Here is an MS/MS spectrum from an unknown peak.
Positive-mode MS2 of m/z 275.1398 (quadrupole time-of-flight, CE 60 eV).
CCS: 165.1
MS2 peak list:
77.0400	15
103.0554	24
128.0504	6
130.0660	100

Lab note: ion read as [M+H]+, so M = 275.1398 - 1.0073 = 274.1325 Da.
For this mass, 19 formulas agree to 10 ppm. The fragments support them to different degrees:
C8H18N8OS +0.3 ppm, 27%
C15H18N2O3 +2.8 ppm, 100%
C13H15FN6 -6.2 ppm, 100%
C15H18F4 -7.1 ppm, 27%
C8H15FN8O2 +8.5 ppm, 100%
Explained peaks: C15H18N2O3 ties C13H15FN6. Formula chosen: C15H18N2O3 (+2.8 ppm, RDBE 8).
Interpreting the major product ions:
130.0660 C9H8N+, loss of C6H11NO3; indolylmethyl (quinolinium)
128.0504 C9H6N+, loss of C6H13NO3
77.0400 C6H5+, loss of C9H14N2O3; phenyl
Which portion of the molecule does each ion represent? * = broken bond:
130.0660 *Cc1c[nH]c2ccccc12
128.0504 *Cc1c[nH]c2ccccc12
The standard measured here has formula C15H18N2O3 and structure COC(=O)CCCNC(=O)Cc1c[nH]c2ccccc12.
